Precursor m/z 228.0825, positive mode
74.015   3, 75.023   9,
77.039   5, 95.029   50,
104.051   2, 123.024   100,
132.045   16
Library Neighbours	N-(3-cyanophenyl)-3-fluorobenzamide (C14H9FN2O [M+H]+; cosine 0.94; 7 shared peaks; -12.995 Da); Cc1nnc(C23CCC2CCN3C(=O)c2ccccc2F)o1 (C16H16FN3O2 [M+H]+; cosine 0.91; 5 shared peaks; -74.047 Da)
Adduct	[M+H-CH3OH]+
Neutral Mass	259.1009
Candidate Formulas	C7H16ClF2N5O (+1.1 ppm), C9H20Cl2FN3 (-1.5 ppm), C15H14FNO2 (+2.2 ppm), C7H18FN3O4S (+4.8 ppm), C10H15ClFN5 (+5.5 ppm); 16 CHNOPSFCl formulas within 10 ppm
Formula	C15H14FNO2
Smiles	COCc1ccc(NC(=O)c2ccccc2F)cc1
Instrument	Bruker timsTOF Pro 2
Collision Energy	40 eV
Ccs	142.1
